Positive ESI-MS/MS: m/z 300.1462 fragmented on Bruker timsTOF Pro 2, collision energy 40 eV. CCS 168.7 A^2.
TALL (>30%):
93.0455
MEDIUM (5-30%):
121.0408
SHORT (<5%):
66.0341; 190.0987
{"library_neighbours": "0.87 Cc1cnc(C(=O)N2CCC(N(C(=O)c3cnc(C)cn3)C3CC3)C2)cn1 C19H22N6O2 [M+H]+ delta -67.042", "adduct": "[M+H]+", "candidate_formulas": "C7H19ClFN9O (+1.4 ppm), C15H17N5O2 (+2.3 ppm), C10H18ClN9 (+5.2 ppm), C10H23FN3O4P (-7.0 ppm); 26 CHNOPSFCl formulas within 10 ppm", "formula": "C15H17N5O2", "fragments": "190.0987 C10H12N3O+, 121.0408 C6H5N2O+, 93.0455 C5H5N2+, 66.0341 C4H4N+", "rdbe": "10", "smiles": "Cc1cnc(C(=O)N2CCCC2c2noc(C3CC3)n2)cn1"}
